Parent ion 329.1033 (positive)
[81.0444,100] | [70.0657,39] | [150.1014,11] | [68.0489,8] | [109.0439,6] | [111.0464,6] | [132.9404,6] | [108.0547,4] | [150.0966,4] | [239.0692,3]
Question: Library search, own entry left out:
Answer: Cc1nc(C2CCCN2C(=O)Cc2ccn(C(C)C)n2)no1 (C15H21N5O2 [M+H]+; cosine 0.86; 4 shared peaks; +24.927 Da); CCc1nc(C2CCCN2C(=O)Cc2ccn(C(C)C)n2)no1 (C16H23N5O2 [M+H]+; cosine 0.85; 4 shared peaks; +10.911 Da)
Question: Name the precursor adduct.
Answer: [M+Na]+
Question: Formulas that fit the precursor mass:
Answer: C14H18N4O2S (-3.2 ppm), C14H23FO2S2 (+5.6 ppm), C9H21F3N4S2 (-6.2 ppm); 46 CHNOPSFCl formulas within 10 ppm
Question: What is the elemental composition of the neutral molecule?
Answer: C14H18N4O2S
Question: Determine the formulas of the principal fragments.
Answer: 150.1014 C8H12N3+, 108.0547 C5H6N3+, 81.0444 C4H5N2+, 70.0657 C4H8N+, 68.0489 C4H6N+
Question: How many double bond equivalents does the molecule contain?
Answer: 8
Question: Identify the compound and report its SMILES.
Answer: c1cc(CN2CCCC2c2nc(C(=O)OCC)cs2)n[nH]1
Question: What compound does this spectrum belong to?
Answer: ethyl 2-{1-[(1H-pyrazol-3-yl)methyl]pyrrolidin-2-yl}-1,3-thiazole-4-carboxylate
Question: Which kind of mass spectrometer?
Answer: Bruker timsTOF Pro 2
Question: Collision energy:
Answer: 60 eV
Question: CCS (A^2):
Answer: 171.5
